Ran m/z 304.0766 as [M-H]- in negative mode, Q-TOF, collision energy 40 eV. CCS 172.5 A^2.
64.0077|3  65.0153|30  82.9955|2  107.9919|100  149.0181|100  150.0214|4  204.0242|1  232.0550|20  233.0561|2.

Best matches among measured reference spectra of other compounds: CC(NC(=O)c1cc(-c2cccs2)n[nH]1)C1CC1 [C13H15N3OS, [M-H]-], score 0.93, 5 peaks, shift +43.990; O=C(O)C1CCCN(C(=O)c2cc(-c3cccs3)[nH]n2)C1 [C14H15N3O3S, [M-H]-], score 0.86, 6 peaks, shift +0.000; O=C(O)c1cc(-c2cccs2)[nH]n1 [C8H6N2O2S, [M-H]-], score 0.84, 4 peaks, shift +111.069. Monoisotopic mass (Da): 305.0834. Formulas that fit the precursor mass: C22H11NO (-0.6 ppm), C14H15N3O3S (+1.5 ppm), C8H21Cl2N5OS (-1.7 ppm), C12H20NO4PS (-3.9 ppm); 53 CHNOPSFCl formulas within 10 ppm. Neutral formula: C14H15N3O3S. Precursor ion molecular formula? C14H14N3O3S-. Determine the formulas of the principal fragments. 232.0550 C11H10N3OS-; 149.0181 C7H5N2S-; 65.0153 C3HN2-. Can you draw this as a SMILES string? O=C(O)CCN(C(=O)c1cc(-c2cccs2)[nH]n1)C1CC1.
